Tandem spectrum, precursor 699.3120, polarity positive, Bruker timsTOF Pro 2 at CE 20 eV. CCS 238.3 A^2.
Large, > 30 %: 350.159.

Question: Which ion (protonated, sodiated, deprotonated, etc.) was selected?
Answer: [2M+H]+
Question: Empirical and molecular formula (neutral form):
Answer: C17H18F3N5
Question: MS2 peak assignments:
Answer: 350.159 C17H19F3N5+
